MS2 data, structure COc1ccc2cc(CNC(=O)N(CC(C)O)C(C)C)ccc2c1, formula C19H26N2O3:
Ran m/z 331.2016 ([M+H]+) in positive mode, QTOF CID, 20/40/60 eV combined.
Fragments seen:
m/z	RelativeIntensity	Annotation
76.076	0.03	C3H10NO+
100.112	0.12	C6H14N+
102.055	0.04	C4H8NO2+
118.123	1.00	C6H16NO+
128.062	0.25	C10H8+
144.102	0.14	C7H14NO2+
156.057	0.05	C11H8O+
171.081	0.54	C12H11O+
Ion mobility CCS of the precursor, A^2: 187.6
